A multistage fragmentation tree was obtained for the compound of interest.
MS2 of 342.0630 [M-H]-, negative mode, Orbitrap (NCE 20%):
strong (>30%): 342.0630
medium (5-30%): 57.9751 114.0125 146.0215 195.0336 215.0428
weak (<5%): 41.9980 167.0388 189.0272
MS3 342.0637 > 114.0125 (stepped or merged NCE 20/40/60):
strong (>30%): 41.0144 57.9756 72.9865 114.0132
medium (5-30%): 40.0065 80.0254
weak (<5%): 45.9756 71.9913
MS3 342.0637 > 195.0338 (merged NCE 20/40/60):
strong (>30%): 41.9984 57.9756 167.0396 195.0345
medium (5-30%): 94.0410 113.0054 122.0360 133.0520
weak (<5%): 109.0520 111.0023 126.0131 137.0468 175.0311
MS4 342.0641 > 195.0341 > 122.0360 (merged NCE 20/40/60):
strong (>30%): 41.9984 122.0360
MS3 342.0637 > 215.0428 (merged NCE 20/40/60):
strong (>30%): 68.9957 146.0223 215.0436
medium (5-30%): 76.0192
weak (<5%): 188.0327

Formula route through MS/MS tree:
C13H11F3N5OS- -(C10H7F3N2O)-> C3H4N3S-
C13H11F3N5OS- -(C6H4F3N)-> C7H7N4OS-
Formula	C13H12F3N5OS
Smiles	c1(C(F)(F)F)ccc(C(=O)NC2CN(c3nnc(C)s3)C2)cn1
